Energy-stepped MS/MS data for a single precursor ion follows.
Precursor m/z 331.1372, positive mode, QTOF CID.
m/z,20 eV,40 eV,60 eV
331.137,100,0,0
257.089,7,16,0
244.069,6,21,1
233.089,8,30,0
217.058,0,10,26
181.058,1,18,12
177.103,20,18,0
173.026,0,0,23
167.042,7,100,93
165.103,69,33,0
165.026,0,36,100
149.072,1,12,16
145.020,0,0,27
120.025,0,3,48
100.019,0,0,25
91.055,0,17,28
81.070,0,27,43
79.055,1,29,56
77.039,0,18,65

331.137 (C17H17F2N4O+) rules the low-energy spectrum, and 165.026 (C8H3F2N2+) rules the high-energy one.
PRECURSOR_TYPE:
[M+H]+
What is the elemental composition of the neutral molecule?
C17H16F2N4O
Structure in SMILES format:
Cc1nnc(C2CC23CCN(c2c(F)cc(C#N)cc2F)CC3)o1
